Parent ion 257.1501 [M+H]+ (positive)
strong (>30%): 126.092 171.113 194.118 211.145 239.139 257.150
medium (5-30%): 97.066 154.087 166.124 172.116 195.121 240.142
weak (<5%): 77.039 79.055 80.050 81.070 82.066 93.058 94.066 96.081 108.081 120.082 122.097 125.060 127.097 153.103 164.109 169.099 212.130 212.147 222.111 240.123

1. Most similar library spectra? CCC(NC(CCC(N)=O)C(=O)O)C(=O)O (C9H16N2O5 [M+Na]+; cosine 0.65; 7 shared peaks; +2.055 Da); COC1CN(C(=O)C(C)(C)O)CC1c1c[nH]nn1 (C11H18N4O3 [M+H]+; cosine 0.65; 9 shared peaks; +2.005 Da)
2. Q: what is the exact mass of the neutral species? 256.1423
3. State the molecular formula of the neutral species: C12H20N2O4
4. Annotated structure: C1N(C(=O)C(C)(C)O)CC2COCCC12C(N)=O
5. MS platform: Bruker timsTOF Pro 2
6. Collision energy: stepped 20/40/60 eV
7. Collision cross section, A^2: 154.1
